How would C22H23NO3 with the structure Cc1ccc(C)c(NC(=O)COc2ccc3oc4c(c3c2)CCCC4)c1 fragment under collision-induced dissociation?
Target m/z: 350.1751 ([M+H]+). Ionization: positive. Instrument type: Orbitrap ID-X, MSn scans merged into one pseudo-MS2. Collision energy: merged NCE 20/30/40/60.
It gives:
134.0962	100
201.0909	96
115.0542	39
350.1751	37
120.0805	32
173.0961	28
107.0490	27
128.0619	26
